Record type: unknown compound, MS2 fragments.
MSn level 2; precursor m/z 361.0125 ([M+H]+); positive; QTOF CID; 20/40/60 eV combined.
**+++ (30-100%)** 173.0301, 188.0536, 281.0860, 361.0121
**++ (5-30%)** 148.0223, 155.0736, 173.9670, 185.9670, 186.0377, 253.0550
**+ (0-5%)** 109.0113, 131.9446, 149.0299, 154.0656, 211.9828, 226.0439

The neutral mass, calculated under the [M+H]+ assumption, is 361.0125 - 1.0073 = 360.0052 Da.
Allowing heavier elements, C15H13BrN4S fits at +2.2 ppm (RDBE 11).
How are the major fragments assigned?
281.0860 C15H13N4S+, loss of hydrogen bromide (BrH)
253.0550 C13H9N4S+, loss of C2H5Br
188.0536 C11H10NS+, loss of C4H4BrN3
186.0377 C11H8NS+, loss of C4H6BrN3
185.9670 C5H5BrN3+, loss of C10H9NS
173.0301 C10H7NS+, loss of C5H7BrN3
148.0223 C8H6NS+, loss of C7H8BrN3
Fragment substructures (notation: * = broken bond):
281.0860 *c1cncnc1N1CCCC1c1nc2ccccc2s1
188.0536 *CCCC(*)c1nc2ccccc2s1
186.0377 *CCCC(*)c1nc2ccccc2s1
185.9670 *CN(*)c1ncncc1Br
Best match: 2-[1-(5-bromopyrimidin-4-yl)pyrrolidin-2-yl]-1,3-benzothiazole (C15H13BrN4S), SMILES Brc1cncnc1N1CCCC1c1nc2ccccc2s1
